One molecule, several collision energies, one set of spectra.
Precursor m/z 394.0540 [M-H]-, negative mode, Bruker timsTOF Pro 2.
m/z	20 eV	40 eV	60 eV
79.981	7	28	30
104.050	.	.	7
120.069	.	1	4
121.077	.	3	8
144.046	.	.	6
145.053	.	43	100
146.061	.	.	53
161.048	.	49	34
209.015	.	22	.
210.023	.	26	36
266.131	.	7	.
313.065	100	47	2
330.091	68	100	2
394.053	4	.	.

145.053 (C9H7NO-) becomes the base peak at high energy, while 313.065 (C16H13N2O3S-) holds that role at low energy.
- MolecularFormula: C16H17N3O5S2
- Structure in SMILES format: NS(=O)(=O)Cc1ccc(NS(=O)(=O)c2ccc3c(c2)CCC(=O)N3)cc1
